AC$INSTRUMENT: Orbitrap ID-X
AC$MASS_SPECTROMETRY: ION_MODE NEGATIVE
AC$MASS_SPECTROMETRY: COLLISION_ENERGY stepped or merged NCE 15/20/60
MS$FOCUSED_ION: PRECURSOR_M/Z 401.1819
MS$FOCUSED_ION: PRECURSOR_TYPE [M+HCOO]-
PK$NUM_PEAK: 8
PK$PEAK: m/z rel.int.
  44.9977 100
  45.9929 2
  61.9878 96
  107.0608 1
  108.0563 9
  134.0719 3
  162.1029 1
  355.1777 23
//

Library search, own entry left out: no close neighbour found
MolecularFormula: C19H24N4O3
So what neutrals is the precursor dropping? CH2O2 (formic acid from the adduct) to 355.1777
Q: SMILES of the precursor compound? n1ccc(NC2CCN(C(=O)c3ccc(OC)c(OC)c3)CC2)nc1C
